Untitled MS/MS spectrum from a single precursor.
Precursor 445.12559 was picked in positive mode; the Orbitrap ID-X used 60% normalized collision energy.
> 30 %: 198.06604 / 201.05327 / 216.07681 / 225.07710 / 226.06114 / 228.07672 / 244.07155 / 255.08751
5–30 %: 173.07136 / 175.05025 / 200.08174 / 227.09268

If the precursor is [M+H]+, then M = 445.12559 - 1.0073 = 444.1183 Da.
Of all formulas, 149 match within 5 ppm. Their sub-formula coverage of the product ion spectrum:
C13H18FN10O5P 0.0 ppm, 100%
C22H16N6O5 +0.2 ppm, 100%
C14H18ClFN10O4 -0.4 ppm, 100%
C20H18F2N6O2S +0.7 ppm, 100%
Parsimony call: C22H16N6O5 (+0.2 ppm, RDBE 18) beats C13H18FN10O5P, which covers the fragments equally but needs more heteroatom kinds.
Which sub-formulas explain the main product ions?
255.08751 C13H11N4O2+, loss of C9H6N2O3
227.09268 C12H11N4O+, loss of C10H6N2O4
226.06114 C12H8N3O2+, loss of C10H9N3O3
225.07710 C12H9N4O+, loss of C10H8N2O4
175.05025 C9H7N2O2+, loss of C13H10N4O3
Each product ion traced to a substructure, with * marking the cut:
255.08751 *Cn1cnc2c(cnn2-c2ccc(OC)cc2)c1=O
227.09268 *Cn1cnc2c(cnn2-c2ccc(*)cc2)c1=O
225.07710 *Cn1cnc2c(cnn2-c2ccc(*)cc2)c1=O
It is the C22H16N6O5 compound drawn as COc1ccc(-n2ncc3c(=O)n(Cc4nc(-c5ccc6c(c5)OCO6)no4)cnc32)cc1.
